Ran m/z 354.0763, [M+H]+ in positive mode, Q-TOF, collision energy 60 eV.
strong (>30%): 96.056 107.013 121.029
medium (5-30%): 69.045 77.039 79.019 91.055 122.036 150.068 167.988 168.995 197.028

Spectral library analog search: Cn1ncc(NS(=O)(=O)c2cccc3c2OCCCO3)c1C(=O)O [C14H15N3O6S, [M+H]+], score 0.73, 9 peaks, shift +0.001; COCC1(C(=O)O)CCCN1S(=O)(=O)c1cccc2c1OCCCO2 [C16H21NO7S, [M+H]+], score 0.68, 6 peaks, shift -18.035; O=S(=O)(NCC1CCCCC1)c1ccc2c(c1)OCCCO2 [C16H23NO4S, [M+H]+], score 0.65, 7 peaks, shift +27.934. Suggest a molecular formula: C14H15N3O6S. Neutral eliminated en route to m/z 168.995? C7H11N3O3. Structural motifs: carboxylic acid; sulfonamide; benzene ring; pyrazole. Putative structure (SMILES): Cn1ncc(NS(=O)(=O)c2ccc3c(c2)OCCCO3)c1C(=O)O.
